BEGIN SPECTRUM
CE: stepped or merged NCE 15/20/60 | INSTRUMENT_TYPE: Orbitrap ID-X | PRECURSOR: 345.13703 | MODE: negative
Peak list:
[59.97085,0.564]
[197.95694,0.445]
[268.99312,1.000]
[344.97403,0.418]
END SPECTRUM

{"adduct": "[M+Cl]-", "formula": "C19H22N2O2", "precursor_ion": "C19H22ClN2O2-"}
